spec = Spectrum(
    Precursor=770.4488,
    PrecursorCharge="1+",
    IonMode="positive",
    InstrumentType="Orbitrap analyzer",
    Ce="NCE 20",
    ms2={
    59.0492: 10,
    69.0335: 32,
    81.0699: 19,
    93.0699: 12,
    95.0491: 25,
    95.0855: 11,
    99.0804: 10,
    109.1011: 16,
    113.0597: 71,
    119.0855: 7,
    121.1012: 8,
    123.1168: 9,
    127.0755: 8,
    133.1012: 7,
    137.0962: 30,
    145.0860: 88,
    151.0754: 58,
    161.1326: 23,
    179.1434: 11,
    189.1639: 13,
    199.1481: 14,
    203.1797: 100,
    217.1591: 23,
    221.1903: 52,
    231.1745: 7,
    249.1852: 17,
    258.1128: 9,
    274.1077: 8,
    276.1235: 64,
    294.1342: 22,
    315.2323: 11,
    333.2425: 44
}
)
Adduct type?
[M+H]+
Monoisotopic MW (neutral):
769.4401
Q: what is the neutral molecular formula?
C43H63NO11
The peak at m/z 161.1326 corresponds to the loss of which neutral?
C31H47NO11
Which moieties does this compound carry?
lactone; alcohol; methoxy
Compound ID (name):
selamectin
Proposed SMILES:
COC1CC(OC2C(C)=CCC3CC(CC4(CCC(C)C(C5CCCCC5)O4)O3)OC(=O)C3C=C(C)C(=NO)C4OCC(=CC=CC2C)C34O)OC(C)C1O
